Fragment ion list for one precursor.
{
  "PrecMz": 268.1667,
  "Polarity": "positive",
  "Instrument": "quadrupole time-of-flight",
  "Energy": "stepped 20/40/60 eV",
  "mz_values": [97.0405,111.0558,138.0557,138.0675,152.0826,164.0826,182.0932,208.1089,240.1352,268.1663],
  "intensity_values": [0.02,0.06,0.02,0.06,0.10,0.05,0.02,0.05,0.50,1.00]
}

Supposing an [M+H]+ ion, M works out to 268.1667 - 1.0073 = 267.1594 Da.
With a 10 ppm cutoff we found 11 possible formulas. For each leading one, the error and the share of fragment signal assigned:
C13H21N3O3 +4.2 ppm, 93%
C11H23F2N3S +5.0 ppm, 56%
C8H22ClN7O +7.4 ppm, 74%
C13H21N3O3 accounts for the largest share of fragment intensity and is selected (+4.2 ppm, RDBE 5).
With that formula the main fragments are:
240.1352 C11H18N3O3+, loss of ethylene (C2H4)
164.0826 C8H10N3O+, loss of C5H12O2
152.0826 C7H10N3O+, loss of C6H12O2
138.0675 C6H8N3O+, loss of C7H14O2
111.0558 C5H7N2O+, loss of C8H15NO2
Fragments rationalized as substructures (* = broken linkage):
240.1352 *Oc1cc(N2CCOC(COC)C2)nc(C)n1
152.0826 *N(*)c1cc(OCC)nc(C)n1
111.0558 *Oc1cc(*)nc(C)n1
Pretty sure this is CCOc1cc(N2CCOC(COC)C2)nc(C)n1 - formula checks out as C13H21N3O3.
